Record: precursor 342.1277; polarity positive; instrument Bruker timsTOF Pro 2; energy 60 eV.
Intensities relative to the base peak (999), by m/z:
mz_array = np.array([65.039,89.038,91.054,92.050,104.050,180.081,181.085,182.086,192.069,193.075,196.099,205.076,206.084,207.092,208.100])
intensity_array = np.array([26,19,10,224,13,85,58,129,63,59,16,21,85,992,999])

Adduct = [M+H]+
Neutral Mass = 341.1198
Precursor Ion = C18H20N3O2S+
Fragments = 208.100 C14H12N2+; 207.092 C14H11N2+; 206.084 C14H10N2+
Formula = C18H19N3O2S
Rdbe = 11
Groups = sulfonamide, benzene ring, pyridine, pyrrolidine, imidazole
Smiles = Cc1ccc2nc(-c3cccc(S(=O)(=O)N4CCCC4)c3)cn2c1
